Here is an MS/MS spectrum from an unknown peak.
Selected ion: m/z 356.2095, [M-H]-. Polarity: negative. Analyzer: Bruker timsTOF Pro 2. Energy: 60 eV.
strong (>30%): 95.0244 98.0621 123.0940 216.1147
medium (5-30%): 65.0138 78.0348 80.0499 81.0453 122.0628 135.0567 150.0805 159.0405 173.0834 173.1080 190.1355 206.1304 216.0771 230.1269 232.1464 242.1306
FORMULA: C19H27N5O2
RDBE: 9
SMILES: CC(C)(C)c1cc(C(=O)N2CCCCC2c2nnc(C3CCC3)o2)[nH]n1
